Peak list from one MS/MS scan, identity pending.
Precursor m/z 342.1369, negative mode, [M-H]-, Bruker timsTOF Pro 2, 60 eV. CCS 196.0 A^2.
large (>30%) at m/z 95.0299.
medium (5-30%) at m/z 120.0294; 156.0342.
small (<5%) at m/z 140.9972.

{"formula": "C17H18FN5O2", "smiles": "Cc1nccn1CCCNC(=O)c1nn(-c2ccccc2F)cc1O"}
